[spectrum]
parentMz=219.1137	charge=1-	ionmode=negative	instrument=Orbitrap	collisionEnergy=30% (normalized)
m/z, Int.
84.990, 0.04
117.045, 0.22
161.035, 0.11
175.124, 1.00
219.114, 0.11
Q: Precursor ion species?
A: [M-H]-
Q: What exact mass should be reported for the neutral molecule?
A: 220.1212
Q: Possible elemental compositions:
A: C12H16N2O2 (-0.9 ppm), C7H17ClN6 (+3.0 ppm)
Q: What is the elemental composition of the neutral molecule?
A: C12H16N2O2
Q: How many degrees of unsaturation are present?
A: 6
Q: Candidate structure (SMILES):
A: CC1CCCCN1c1cc(C(=O)O)ccn1
